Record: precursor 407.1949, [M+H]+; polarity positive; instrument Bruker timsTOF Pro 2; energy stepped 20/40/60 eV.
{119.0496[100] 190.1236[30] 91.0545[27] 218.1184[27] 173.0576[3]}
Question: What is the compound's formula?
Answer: C22H25F3N2O2
Question: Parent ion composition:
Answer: C22H26F3N2O2+
Question: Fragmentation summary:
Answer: 218.1184 C13H16NO2+, 119.0496 C8H7O+, 91.0545 C7H7+
Question: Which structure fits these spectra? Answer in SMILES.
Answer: Cc1ccccc1C(=O)NC(C(=O)NC(C)c1cccc(C(F)(F)F)c1)C(C)C
